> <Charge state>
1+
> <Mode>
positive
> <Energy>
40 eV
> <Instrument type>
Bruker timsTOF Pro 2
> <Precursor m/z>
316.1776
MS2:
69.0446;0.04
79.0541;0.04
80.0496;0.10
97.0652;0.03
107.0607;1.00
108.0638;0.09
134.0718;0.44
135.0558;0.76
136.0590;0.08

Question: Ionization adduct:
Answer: [M+H]+
Question: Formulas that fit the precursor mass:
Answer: C16H21N5O2 (+2.5 ppm), C10H23F2N5O4 (-4.7 ppm), C13H25N5O2S (-8.2 ppm); 23 CHNOPSFCl formulas within 10 ppm
Question: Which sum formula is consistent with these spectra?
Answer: C16H21N5O2
Question: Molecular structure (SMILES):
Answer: CNc1ccc(C(=O)NC2CC(Cn3ccnc3)CC2O)nc1
